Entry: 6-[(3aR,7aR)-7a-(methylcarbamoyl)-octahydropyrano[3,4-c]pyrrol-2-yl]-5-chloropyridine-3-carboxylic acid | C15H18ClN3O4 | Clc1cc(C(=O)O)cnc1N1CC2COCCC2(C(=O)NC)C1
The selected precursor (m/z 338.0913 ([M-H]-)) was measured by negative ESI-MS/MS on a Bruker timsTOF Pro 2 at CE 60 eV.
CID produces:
# DOMINANT (30-100%)
94.0665 [C6H8N-], 127.0069 [C5H4ClN2-]
# INTERMEDIATE (5-30%)
124.0762 [C7H10NO-], 201.1035 [C12H13N2O-]
# MINOR (0-5%)
91.0303 [C5H3N2-], 106.0629, 137.0501, 155.0639, 171.0950, 182.1047, 207.0706 [C11H12ClN2-], 207.0997
